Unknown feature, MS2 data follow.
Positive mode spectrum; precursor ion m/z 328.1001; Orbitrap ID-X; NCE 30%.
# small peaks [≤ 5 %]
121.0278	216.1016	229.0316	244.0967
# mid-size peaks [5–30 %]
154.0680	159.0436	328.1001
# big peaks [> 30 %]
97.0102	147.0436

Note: [M+H]+ assumed; M = 328.1001 - 1.0073 = 327.0928 Da.
Exam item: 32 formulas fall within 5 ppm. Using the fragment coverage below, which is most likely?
C18H17NO3S -0.3 ppm, 100%
C8H15F2N7O3S +0.9 ppm, 100%
C13H18ClN5OS +2.3 ppm, 100%
C12H18N5O2PS +2.9 ppm, 100%
Tied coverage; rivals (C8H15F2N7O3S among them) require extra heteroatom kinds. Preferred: C18H17NO3S, -0.3 ppm, RDBE 11.
Explained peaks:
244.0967 C14H14NO3+, loss of C4H4S
154.0680 C8H12NS+, loss of C10H6O3
147.0436 C9H7O2+, loss of C9H11NOS
97.0102 C5H5S+, loss of C13H13NO3
Annotation: CCCN(Cc1ccsc1)C(=O)c1cc(=O)c2ccccc2o1, C18H17NO3S
